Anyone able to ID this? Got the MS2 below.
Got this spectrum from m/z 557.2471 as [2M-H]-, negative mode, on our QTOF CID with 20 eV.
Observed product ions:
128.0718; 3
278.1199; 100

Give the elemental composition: C15H18FNO3. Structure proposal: CC(C(=O)N1CCCC(C(=O)O)C1)c1cccc(F)c1.
